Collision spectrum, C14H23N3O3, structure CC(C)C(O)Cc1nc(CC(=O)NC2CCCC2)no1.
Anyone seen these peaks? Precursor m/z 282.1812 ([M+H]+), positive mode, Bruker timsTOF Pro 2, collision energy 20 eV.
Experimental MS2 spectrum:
tall (> 30 %):
99.056 [C4H7N2O+] / 153.103 [C8H13N2O+] / 196.109 [C9H14N3O2+] / 214.119 [C9H16N3O3+] / 282.182 [C14H24N3O3+]
medium (5–30 %):
100.051 [C3H6N3O+] / 114.092 [C6H12NO+] / 142.062 [C5H8N3O2+] / 151.087 [C8H11N2O+] / 168.113 [C8H14N3O+] / 178.098 [C9H12N3O+] / 179.082 [C9H11N2O2+] / 197.105 / 210.124 [C10H16N3O2+] / 264.171 [C14H22N3O2+]
CCS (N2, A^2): 173.3
